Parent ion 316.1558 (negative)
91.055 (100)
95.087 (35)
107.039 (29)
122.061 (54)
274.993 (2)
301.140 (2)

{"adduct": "[M-H]-", "formula": "C18H23NO4", "smiles": "O=C(O)c1ccc(CCNC(=O)C2CC2C2CCOCC2)cc1", "instrument": "Bruker timsTOF Pro 2", "collision_energy": "60 eV", "ccs": "178.6"}
